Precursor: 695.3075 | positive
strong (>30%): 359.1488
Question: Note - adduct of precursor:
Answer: [2M+Na]+
Question: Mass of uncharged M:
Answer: 336.1586
Question: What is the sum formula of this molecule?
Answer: C19H20N4O2
Question: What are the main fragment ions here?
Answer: 359.1488 C19H20N4NaO2+
Question: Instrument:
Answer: Bruker timsTOF Pro 2
Question: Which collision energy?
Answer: 20 eV
Question: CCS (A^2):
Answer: 279.1
